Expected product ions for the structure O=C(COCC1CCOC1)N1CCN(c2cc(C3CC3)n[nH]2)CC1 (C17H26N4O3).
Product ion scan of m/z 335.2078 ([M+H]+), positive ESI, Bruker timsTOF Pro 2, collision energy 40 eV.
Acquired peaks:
>30%:
150.1034 [C8H12N3+] 190.1218 191.1301 [C10H15N4+] 193.1454 [C10H17N4+] 205.1460 [C11H17N4+]
5-30%:
83.0503 [C5H7O+] 124.0877 [C6H10N3+] 136.0875 [C7H10N3+] 148.0876 [C8H10N3+] 162.1031 [C9H12N3+] 175.0982 [C9H11N4+] 204.1379 251.1508 [C12H19N4O2+] 335.2079 [C17H27N4O3+]
<5%:
177.1139 [C9H13N4+] 208.1084 [C10H14N3O2+]
